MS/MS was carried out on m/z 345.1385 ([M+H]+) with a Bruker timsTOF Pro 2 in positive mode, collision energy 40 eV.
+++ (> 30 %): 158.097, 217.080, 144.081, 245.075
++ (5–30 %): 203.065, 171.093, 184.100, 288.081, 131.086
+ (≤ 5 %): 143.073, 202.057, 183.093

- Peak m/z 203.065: C11H11N2S+
- Precursor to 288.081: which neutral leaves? C3H7N
- Empirical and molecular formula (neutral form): C17H20N4O2S
- What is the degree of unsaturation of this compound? 10
- Which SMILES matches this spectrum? Cc1ccc(-n2ccnc2SCC(=O)NC(=O)NC2CC2)c(C)c1
- Structure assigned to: 3-cyclopropyl-1-(2-{[1-(2,4-dimethylphenyl)-1H-imidazol-2-yl]sulfanyl}acetyl)urea
